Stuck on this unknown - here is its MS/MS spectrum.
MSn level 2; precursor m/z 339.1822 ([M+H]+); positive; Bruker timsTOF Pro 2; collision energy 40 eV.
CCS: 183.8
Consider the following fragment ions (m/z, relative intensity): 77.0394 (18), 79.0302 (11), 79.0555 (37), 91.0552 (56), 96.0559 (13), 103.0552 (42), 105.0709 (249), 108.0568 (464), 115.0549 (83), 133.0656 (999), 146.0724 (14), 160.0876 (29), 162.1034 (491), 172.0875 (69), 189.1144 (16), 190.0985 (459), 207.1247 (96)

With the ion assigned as [M+H]+, the free molecule has mass 339.1822 - 1.0073 = 338.1749.
Formula: C19H22N4O2, +1.9 ppm, RDBE 11 (one of 39 candidates at 10 ppm).
Consistent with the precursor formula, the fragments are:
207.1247 C10H15N4O+, loss of C9H8O
190.0985 C10H12N3O+, loss of C9H11NO
162.1034 C9H12N3+, loss of C10H11NO2
133.0656 C9H9O+, loss of C10H14N4O
115.0549 C9H7+, loss of C10H16N4O2
108.0568 C5H6N3+, loss of C14H17NO2
105.0709 C8H9+, loss of C11H14N4O2
Q: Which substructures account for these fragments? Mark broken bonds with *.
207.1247 *NC(=O)C1CCN(c2cnccn2)CC1
190.0985 *C(=O)C1CCN(c2cnccn2)CC1
162.1034 *C1CCN(c2cnccn2)CC1
133.0656 *C1c2ccccc2CC1O
Taken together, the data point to O=C(NC1c2ccccc2CC1O)C1CCN(c2cnccn2)CC1 (C19H22N4O2).
